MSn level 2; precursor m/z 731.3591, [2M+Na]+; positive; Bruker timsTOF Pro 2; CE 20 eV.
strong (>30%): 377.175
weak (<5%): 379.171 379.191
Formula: C20H23FN4O
